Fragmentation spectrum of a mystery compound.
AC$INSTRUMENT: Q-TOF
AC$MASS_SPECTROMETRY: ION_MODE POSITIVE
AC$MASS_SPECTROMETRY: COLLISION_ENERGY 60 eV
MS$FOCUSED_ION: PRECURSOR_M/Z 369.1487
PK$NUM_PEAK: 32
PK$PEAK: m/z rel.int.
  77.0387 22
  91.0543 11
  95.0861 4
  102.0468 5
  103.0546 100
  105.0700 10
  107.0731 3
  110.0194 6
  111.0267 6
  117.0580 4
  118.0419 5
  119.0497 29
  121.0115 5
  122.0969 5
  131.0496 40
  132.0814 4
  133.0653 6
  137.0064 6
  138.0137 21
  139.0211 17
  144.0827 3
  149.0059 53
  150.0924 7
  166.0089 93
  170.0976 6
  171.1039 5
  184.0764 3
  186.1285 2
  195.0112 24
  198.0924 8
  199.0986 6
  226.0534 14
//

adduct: [M+H]+
neutral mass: 368.1406
fragments: 195.0112 C9H7O3S+; 166.0089 C8H6O2S+; 149.0059 C8H5OS+; 139.0211 C7H7OS+; 138.0137 C7H6OS+; 131.0496 C9H7O+; 103.0546 C8H7+; 77.0387 C6H5+
diagnostic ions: 77.0387 = phenyl
formula: C17H24N2O5S
rdbe: 7
smiles: CNS(=O)(=O)c1cc(C(=O)N2CCC(OC(C)=O)CC2)cc(C)c1C
